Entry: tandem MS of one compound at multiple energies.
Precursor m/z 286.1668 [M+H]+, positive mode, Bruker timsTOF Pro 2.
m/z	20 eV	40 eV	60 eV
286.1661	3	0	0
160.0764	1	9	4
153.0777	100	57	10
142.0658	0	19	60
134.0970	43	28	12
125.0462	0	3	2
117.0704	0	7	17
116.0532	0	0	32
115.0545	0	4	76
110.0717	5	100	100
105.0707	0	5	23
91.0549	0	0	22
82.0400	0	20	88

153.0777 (C6H9N4O+) is most intense at low collision energy but is overtaken by 110.0717 (C5H8N3+) at high collision energy.
formula: C15H19N5O
smiles: CCn1cnnc1CNC(=O)N1CCc2ccccc2C1
